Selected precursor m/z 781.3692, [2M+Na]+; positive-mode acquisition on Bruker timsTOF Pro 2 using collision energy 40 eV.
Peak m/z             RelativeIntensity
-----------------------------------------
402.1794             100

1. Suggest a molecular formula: C22H25N3O3
2. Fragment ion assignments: 402.1794 C22H25N3NaO3+
